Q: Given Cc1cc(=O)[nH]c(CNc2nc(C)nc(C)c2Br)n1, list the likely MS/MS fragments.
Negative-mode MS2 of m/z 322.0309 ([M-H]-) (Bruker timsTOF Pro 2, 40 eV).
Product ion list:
>30%: 78.9188
5-30%: 109.0408,122.0727,134.0364
<5%: 148.0514,198.0545,200.0839,202.0745,209.0690,215.0917,227.0853,242.1000
Ion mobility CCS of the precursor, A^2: 175.7
